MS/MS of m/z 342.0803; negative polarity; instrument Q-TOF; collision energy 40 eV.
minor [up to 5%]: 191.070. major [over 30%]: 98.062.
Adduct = [M-H]-
Formula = C15H15F2NO6
Smiles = C1CC1(C(=O)O)C(=O)N(C)Cc1cc2c(cc1OC(F)F)OCO2
